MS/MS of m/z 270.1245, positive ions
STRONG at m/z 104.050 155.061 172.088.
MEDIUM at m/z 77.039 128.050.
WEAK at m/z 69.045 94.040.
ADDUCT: [M+H]+
CANDIDATE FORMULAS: C15H15N3O2 (+3.0 ppm), C9H17F2N3O4 (-5.5 ppm), C10H16ClN7 (+6.1 ppm), C12H19N3O2S (-9.6 ppm); 18 CHNOPSFCl formulas within 10 ppm
FORMULA: C15H15N3O2
RDBE: 10
SMILES: O=C(Nc1ccnc(-c2ccccc2)n1)C1CCOC1
INSTRUMENT: Bruker timsTOF Pro 2
COLLISION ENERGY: 60 eV
CCS: 164.3
